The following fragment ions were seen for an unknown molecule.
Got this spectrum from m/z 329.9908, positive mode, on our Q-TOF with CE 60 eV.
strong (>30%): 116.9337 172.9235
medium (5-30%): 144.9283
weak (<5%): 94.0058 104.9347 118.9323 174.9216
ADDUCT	[M+H]+
PRECURSOR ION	C11H13BrN3O2S+
FRAGMENTS	172.9235 C5H2BrO2+; 144.9283 C4H2BrO+; 116.9337 C3H2Br+
FORMULA	C11H12BrN3O2S
NAME	5-bromo-N-[5-(2-methylpropyl)-1,3,4-thiadiazol-2-yl]furan-2-carboxamide
SMILES	CC(C)Cc1nnc(NC(=O)c2ccc(Br)o2)s1
